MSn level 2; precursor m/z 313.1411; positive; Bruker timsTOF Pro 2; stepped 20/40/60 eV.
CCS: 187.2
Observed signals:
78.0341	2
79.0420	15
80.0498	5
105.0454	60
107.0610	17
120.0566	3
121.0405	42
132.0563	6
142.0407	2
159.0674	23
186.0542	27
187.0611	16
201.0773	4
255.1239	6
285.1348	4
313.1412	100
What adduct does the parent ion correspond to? [M+H]+. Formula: C15H16N6O2. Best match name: 4-(5-{1-[(3-ethyloxetan-3-yl)methyl]-1H-1,2,3-triazol-4-yl}-1,2,4-oxadiazol-3-yl)pyridine. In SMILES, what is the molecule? CCC1(Cn2cc(-c3nc(-c4ccncc4)no3)nn2)COC1.
